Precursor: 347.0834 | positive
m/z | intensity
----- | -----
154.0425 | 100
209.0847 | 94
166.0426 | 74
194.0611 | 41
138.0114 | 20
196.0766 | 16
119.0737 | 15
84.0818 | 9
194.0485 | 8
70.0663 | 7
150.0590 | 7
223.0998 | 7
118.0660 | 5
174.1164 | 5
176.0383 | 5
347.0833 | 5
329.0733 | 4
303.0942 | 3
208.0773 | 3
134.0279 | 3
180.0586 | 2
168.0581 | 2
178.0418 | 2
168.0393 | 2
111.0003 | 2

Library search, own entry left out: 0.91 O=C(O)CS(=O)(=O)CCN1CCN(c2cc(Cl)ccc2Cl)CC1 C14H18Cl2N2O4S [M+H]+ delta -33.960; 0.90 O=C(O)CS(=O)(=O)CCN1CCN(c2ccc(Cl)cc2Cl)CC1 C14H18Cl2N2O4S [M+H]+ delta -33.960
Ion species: [M+H]+
Give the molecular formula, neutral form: C14H19ClN2O4S
Peak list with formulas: 194.0485 C6H12NO4S+; 166.0426 C9H9ClN+; 154.0425 C8H9ClN+; 150.0590 C5H12NO2S+; 138.0114 C7H5ClN+; 119.0737 C8H9N+; 84.0818 C5H10N+; 70.0663 C4H8N+
Top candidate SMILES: O=C(O)CS(=O)(=O)CCN1CCN(c2ccc(Cl)cc2)CC1
Name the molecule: 2-{2-[4-(4-chlorophenyl)piperazin-1-yl]ethanesulfonyl}acetic acid
Which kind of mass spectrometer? Bruker timsTOF Pro 2
CE: 40 eV
CCS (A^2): 181.0
